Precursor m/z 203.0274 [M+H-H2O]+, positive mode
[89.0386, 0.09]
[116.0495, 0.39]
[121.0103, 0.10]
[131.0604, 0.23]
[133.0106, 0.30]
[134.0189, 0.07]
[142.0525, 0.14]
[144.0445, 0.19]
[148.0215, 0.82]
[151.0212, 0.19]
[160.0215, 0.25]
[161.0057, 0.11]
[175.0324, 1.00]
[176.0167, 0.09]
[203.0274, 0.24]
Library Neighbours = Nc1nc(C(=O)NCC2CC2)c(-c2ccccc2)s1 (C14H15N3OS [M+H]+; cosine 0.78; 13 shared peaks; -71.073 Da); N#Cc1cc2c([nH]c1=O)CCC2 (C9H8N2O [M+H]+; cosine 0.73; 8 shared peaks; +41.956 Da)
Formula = C10H8N2O2S
Smiles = Nc1nc(C(=O)O)c(-c2ccccc2)s1
Instrument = Orbitrap ID-X
Collision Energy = NCE 20
